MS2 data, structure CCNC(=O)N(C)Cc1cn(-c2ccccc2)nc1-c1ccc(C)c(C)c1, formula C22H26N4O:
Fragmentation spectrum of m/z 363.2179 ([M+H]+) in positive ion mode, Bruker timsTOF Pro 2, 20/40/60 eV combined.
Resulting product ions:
{"productMz": [130.066, 158.097, 245.110, 246.116, 249.140, 261.139, 292.182, 363.219],
 "i": [7, 11, 10, 12, 15, 47, 6, 100]}
Ion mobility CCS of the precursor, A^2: 198.7
